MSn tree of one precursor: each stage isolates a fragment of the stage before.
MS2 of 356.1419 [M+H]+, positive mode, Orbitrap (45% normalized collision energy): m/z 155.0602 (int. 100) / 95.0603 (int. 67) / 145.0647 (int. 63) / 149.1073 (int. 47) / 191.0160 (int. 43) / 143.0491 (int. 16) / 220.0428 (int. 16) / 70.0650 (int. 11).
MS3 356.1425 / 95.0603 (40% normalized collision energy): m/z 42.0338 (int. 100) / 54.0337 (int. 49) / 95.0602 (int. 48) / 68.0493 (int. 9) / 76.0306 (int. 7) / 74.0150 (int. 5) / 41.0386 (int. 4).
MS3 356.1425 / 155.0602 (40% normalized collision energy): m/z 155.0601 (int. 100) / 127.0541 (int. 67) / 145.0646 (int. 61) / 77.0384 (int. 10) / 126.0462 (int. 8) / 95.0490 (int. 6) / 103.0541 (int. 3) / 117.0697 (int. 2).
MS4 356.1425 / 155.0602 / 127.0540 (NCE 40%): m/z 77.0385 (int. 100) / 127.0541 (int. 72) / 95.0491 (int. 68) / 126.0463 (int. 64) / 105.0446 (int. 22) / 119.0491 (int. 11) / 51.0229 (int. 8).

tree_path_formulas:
C19H22N3O2S+, minus C14H15NO2S gives C5H7N2+
Q: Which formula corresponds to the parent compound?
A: C19H21N3O2S
Q: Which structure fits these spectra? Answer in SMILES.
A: Cn1cc(C2CCCN(S(=O)(=O)c3cccc4ccccc34)C2)cn1
